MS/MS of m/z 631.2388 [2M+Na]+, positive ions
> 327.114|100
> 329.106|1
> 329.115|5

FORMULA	C16H20N2O2S
INSTRUMENT	Bruker timsTOF Pro 2
COLLISION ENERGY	20 eV
CCS	249.5
